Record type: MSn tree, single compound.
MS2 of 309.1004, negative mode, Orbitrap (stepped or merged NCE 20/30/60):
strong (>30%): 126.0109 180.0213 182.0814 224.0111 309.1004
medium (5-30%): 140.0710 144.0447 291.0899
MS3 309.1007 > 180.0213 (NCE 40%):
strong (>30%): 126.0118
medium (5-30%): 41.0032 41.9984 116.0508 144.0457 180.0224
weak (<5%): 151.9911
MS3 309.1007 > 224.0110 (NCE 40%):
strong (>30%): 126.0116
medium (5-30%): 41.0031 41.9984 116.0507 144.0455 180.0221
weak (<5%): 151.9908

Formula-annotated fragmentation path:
C15H18ClN2O3- -(C6H11NO2)-> C9H7ClNO-
C15H18ClN2O3- -(C5H11N)-> C10H7ClNO3-
- Which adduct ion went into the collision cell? [M-H]-
- Neutral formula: C15H19ClN2O3
- Any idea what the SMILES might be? C1CCCC1NC(CC(=O)Nc1cccc(Cl)c1)C(=O)O
